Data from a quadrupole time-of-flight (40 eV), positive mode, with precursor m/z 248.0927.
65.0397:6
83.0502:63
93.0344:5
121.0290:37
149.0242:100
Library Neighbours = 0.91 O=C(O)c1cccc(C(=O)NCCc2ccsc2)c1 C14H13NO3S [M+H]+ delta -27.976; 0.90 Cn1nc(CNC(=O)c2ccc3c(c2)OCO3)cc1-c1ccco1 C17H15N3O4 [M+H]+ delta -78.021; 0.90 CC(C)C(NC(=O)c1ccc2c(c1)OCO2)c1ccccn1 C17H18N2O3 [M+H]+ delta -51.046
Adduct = [M+H-NH3]+
Formula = C13H16N2O4
Fragments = 149.0242 C8H5O3+, 121.0290 C7H5O2+, 93.0344 C6H5O+, 83.0502 C5H7O+, 65.0397 C5H5+
Rdbe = 7
Groups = carboxylic acid; amide; benzene ring
Name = 4-[(1-carbamoyl-2-methylpropan-2-yl)carbamoyl]benzoic acid
Smiles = CC(C)(CC(N)=O)NC(=O)c1ccc(C(=O)O)cc1
